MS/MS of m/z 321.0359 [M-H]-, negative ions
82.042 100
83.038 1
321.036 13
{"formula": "C13H15BrN4O", "groups": "amide; benzene ring; aryl bromide", "smiles": "Cc1ccc(Br)cc1C(=O)NCCn1cnnc1C", "instrument": "Bruker timsTOF Pro 2", "collision_energy": "stepped 20/40/60 eV", "ccs": "169.4"}
